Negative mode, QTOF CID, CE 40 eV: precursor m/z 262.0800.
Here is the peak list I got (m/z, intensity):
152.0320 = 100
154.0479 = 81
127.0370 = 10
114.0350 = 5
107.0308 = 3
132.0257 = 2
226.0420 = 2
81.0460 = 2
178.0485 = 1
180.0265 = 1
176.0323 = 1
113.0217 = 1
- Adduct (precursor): [M-H]-
- Identify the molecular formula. C13H11F2N3O
- Top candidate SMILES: Fc1cc(F)cc2c1CCN2C(=O)c1cc(C)n[nH]1
